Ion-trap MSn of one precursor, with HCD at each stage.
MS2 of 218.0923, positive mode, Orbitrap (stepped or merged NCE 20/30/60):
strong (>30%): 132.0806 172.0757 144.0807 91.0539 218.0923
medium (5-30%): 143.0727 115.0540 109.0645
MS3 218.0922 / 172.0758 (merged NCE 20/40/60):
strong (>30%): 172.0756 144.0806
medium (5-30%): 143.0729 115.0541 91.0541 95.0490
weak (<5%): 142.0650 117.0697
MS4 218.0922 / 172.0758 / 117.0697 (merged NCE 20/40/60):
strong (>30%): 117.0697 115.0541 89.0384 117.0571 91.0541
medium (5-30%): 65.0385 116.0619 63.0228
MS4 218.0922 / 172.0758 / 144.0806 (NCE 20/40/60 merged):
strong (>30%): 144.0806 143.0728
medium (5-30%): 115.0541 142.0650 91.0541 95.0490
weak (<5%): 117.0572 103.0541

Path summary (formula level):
C11H12N3O2+, minus H2N2O gives C11H10NO+, minus C2HNO gives C9H9+
C11H12N3O2+, minus H2N2O gives C11H10NO+, minus CO gives C10H10N+
ADDUCT: [M+H]+
FORMULA: C11H11N3O2
SMILES: Cc1ccc(-n2nnc(C(=O)O)c2C)cc1
